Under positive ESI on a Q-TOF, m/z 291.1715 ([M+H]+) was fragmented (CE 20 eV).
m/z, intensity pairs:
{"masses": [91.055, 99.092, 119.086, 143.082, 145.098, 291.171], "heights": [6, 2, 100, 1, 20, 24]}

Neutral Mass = 290.1630
Precursor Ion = C16H23N2O3+
Formula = C16H22N2O3
Groups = carboxylic acid; amide; tertiary amine; benzene ring; piperazine
Smiles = CC(C)(C(=O)N1CCN(CC(=O)O)CC1)c1ccccc1
